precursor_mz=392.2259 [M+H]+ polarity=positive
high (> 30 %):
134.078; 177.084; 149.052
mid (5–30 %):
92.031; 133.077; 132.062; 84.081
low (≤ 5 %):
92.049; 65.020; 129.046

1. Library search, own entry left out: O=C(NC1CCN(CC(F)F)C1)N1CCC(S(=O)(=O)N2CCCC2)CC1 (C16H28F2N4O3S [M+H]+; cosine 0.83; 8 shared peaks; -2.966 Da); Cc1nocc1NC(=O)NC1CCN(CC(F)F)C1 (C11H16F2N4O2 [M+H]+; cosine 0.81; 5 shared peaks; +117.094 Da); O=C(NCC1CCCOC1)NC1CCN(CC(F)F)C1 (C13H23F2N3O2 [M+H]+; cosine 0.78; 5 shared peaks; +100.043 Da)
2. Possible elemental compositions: C20H27F2N5O (+0.7 ppm), C17H34ClN5OS (+3.5 ppm), C16H33ClF3N3O2 (-6.9 ppm), C20H32F3NOS (+7.5 ppm); 46 CHNOPSFCl formulas within 10 ppm
3. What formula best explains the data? C20H27F2N5O
4. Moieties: tertiary amine, urea, benzene ring, piperidine, pyrrolidine, imidazole
5. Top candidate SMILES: Cc1nc2ccccc2n1C1CCN(C(=O)NC2CCN(CC(F)F)C2)CC1
6. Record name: N-[1-(2,2-difluoroethyl)pyrrolidin-3-yl]-4-(2-methyl-1H-1,3-benzodiazol-1-yl)piperidine-1-carboxamide
7. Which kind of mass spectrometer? Bruker timsTOF Pro 2
8. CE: 60 eV
9. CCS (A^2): 194.9
